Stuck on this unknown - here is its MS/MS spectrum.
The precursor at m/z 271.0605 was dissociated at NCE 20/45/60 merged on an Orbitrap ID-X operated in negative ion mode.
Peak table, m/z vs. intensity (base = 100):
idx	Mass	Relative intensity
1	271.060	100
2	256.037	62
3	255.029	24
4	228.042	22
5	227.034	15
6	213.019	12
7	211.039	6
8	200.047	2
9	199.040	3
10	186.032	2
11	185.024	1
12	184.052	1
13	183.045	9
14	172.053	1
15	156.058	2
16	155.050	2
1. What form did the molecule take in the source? [M-H]-
2. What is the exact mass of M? 272.0685
3. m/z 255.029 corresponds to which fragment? C14H7O5-
4. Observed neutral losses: CH3 (a methyl radical) to 256.037
5. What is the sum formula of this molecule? C15H12O5
6. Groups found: phenol, methoxy, benzene ring
7. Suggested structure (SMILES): COc1cc(O)c2c(=O)oc3cc(O)cc(C)c3c2c1
8. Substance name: Alternariol monomethyl ether
